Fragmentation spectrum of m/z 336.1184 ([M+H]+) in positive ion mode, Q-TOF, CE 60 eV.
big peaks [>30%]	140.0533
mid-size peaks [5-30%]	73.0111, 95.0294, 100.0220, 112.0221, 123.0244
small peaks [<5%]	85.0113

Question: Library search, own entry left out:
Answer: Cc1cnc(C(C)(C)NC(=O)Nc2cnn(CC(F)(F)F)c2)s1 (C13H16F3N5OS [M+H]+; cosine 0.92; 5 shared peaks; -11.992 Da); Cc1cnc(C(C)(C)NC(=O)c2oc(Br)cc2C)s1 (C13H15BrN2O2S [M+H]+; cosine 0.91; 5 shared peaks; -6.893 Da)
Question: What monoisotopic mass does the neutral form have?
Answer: 335.1104
Question: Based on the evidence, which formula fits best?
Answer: C16H18FN3O2S
Question: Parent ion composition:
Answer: C16H19FN3O2S+
Question: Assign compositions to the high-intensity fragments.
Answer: 140.0533 C7H10NS+, 123.0244 C7H4FO+, 100.0220 C4H6NS+
Question: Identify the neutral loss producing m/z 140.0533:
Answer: C9H9FN2O2
Question: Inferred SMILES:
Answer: Cc1cnc(C(C)(C)NC(=O)CNC(=O)c2cccc(F)c2)s1
Question: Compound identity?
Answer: 2-[(3-fluorophenyl)formamido]-N-[2-(5-methyl-1,3-thiazol-2-yl)propan-2-yl]acetamide
